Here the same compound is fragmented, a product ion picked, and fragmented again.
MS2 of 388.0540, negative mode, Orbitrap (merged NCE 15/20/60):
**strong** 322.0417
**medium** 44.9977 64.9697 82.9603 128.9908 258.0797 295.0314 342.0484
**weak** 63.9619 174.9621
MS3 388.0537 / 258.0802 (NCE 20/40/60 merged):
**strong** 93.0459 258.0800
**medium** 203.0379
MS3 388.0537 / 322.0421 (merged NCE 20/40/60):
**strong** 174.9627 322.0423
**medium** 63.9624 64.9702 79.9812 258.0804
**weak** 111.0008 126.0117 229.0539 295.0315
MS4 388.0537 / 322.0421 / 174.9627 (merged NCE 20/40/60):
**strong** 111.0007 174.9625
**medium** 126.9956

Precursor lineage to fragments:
C15H16ClFN3O4S-, minus CH3FO2 gives C14H13ClN3O2S-, minus C8H9N3 gives C6H4ClO2S-
Precursor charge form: [M+HCOO]-
Formula: C14H15ClFN3O2S
Q: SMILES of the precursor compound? O=S(=O)(c1cc(Cl)ccc1F)N1CCCC(c2ncc[nH]2)C1
Which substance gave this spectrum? 1-(5-chloro-2-fluorobenzenesulfonyl)-3-(1H-imidazol-2-yl)piperidine
